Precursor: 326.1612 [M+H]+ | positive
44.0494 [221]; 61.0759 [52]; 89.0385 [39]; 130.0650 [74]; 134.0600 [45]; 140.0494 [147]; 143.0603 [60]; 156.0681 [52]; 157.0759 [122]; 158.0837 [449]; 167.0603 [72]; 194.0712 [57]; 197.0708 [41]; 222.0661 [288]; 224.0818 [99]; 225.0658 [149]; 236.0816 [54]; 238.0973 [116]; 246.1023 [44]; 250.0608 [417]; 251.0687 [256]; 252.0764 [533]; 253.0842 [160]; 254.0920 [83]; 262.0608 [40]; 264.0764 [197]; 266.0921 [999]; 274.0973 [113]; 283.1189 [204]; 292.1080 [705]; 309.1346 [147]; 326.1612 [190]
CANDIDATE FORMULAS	C17H19N5O2 (+0.1 ppm), C17H27NOS2 (+1.6 ppm), C12H22F3N5S (-2.7 ppm); 16 CHNOPSFCl formulas within 5 ppm
FORMULA	C17H19N5O2
FRAGMENTS	292.1080 C17H14N3O2+; 266.0921 C15H12N3O2+; 252.0764 C14H10N3O2+; 251.0687 C14H9N3O2+; 250.0608 C14H8N3O2+; 222.0661 C13H8N3O+; 158.0837 C10H10N2+; 44.0494 C2H6N+
CLASS	Organoheterocyclic compounds > Isoquinolines and derivatives > Isoquinoline quinones
GROUPS	ketone, primary amine, aniline nitrogen, benzene ring, pyridine
SMILES	NCCNc1ccc(NCCN)c2c1C(=O)c1ccncc1C2=O
NAME	Pixantrone
INSTRUMENT	Orbitrap ID-X, MSn scans merged into one pseudo-MS2
COLLISION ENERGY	stepped or merged NCE 20/30/40/60
